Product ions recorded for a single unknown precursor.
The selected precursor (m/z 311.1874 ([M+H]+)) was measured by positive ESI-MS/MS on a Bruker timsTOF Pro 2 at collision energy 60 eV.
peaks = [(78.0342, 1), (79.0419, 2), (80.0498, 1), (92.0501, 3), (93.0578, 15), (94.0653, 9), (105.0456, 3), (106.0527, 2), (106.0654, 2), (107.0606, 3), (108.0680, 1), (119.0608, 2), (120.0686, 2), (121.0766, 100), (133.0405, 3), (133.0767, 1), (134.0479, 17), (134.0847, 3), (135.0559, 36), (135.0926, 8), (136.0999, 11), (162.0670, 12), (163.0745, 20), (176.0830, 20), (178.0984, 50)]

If [M+H]+ is correct, the neutral compound is 311.1874 - 1.0073 = 310.1801 Da.
Candidates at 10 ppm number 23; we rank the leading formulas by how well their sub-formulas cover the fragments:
C15H23FN4O2 -1.2 ppm, 100%
C18H22N4O +2.5 ppm, 100%
C15H26N4OS -8.4 ppm, 100%
C16H27N2O2P -2.9 ppm, 90%
Candidate C18H22N4O preferred (+2.5 ppm, RDBE 10); candidates such as C15H23FN4O2 achieve the same coverage only with more heteroatom kinds.
What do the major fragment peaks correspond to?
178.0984 C9H12N3O+, loss of C9H11N
176.0830 C9H10N3O+, loss of C9H13N
163.0745 C8H9N3O+, loss of C10H14N
162.0670 C8H8N3O+, loss of C10H15N
136.0999 C8H12N2+, loss of C10H11N2O
135.0559 C7H7N2O+, loss of C11H16N2
134.0479 C7H6N2O+, loss of C11H17N2
121.0766 C7H9N2+, loss of C11H14N2O
93.0578 C6H7N+, loss of C12H16N3O
Result: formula C18H22N4O, SMILES CN(C)c1ccc(CNC(=O)N2CCc3ccccc3C2)cn1
